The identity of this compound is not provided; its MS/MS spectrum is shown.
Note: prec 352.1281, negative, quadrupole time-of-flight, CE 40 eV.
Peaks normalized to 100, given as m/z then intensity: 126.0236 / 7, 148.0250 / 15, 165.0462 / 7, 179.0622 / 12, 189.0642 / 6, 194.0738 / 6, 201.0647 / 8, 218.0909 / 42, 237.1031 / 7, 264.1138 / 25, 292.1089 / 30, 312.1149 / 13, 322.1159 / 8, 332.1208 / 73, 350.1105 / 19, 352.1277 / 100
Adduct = [M-H]-
Formula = C17H18F3N3O2
Smiles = c1c(CO)cccc1C(=O)N1CCCC(c2ncc(C(F)(F)F)[nH]2)C1
